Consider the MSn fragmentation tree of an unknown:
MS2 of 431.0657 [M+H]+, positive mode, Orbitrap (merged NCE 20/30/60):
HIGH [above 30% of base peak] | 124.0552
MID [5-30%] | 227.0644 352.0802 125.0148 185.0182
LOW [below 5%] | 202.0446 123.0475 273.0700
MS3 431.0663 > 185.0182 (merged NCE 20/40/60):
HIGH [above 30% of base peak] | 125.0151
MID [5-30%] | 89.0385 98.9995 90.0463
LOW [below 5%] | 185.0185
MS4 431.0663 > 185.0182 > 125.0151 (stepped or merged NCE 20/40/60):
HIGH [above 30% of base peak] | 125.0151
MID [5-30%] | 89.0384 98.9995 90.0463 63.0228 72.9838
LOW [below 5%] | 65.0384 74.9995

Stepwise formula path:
C18H21ClFN2O3S2+ -(C11H15ClO2S)-> C7H6FN2OS+ -(C2H4S)-> C5H2FN2O+
1. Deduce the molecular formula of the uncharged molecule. C18H20ClFN2O3S2
2. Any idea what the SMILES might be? C(CSCc1cccc(Cl)c1)NC(=O)CN(c1ccc(F)cc1)S(C)(=O)=O
